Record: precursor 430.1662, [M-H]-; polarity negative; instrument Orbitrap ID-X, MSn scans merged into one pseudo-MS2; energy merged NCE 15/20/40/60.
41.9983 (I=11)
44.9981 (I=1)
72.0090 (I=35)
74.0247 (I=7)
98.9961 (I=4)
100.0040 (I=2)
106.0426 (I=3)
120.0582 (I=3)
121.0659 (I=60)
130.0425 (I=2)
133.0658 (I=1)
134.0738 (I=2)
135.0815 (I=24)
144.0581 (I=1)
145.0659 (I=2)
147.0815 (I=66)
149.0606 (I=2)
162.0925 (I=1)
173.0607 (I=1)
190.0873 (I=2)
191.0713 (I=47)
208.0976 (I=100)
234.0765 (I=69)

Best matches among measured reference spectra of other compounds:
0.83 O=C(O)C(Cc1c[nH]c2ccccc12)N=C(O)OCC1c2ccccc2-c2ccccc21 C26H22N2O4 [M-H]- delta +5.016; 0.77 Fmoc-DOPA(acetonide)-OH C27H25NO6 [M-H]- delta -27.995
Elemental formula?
C26H25NO5
Note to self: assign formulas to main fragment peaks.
234.0765 C12H12NO4-; 208.0976 C11H14NO3-; 191.0713 C11H11O3-; 147.0815 C10H11O-; 135.0815 C9H11O-; 121.0659 C8H9O-; 72.0090 C2H2NO2-; 41.9983 CNO-
How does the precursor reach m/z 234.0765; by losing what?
C14H12O
Notable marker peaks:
74.0247 = glycinate; 41.9983 = cyanate
IHD?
15
Detected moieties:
carboxylic acid; phenol; carbamate; benzene ring
So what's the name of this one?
Fmoc-D-2,6-Dimethyltyrosine
Structure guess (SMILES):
C1(COC(=O)NC(Cc2c(C)cc(O)cc2C)C(=O)O)c2ccccc2-c2ccccc21
